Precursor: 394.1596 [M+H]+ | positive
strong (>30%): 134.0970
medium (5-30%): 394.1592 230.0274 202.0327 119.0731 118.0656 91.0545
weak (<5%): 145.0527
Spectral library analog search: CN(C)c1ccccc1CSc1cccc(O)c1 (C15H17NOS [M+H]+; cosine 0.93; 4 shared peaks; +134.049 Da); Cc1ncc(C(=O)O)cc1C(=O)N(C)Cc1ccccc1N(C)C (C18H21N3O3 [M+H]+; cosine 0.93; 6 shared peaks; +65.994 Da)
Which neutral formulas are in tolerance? C22H23N3O2S (+3.1 ppm), C19H27N3O2S2 (-5.5 ppm), C15H24FN3O8 (-6.2 ppm), C14H22ClF2N7O2 (+8.1 ppm); 118 CHNOPSFCl formulas within 10 ppm
From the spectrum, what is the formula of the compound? C22H23N3O2S
Assigned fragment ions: 230.0274 C12H8NO2S+; 134.0970 C9H12N+; 118.0656 C8H8N+
Annotation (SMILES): CN(Cc1ccccc1N(C)C)C(=O)c1cnc(-c2ccc3c(c2)CCO3)s1
Instrument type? Bruker timsTOF Pro 2
Energy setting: 20/40/60 eV combined
Collision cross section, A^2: 201.3
